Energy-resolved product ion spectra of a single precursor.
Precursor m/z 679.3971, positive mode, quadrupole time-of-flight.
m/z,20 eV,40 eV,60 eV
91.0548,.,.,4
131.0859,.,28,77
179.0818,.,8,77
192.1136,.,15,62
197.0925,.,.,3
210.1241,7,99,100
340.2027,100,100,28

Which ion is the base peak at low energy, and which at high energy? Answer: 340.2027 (C20H26N3O2+) and 210.1241 (C10H16N3O2+), respectively.
1. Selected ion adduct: [2M+H]+
2. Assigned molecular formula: C20H25N3O2
3. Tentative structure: c1(C(=O)N(C)C2CCc3ccccc3C2)c(CC)c(CC)n[nH]c1=O
